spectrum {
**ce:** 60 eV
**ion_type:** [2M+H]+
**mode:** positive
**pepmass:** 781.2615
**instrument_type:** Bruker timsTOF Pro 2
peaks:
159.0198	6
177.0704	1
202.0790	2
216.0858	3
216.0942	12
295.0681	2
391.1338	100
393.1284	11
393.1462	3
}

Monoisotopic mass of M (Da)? 390.1274
Parent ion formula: C34H39F2N12O4S2+
Elemental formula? C17H19FN6O2S
Groups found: sulfonamide; benzene ring; pyrazole; aryl fluoride
Resolved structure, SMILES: CCn1cc(S(=O)(=O)NC2CCc3nnc(-c4ccc(F)cc4)n3C2)cn1
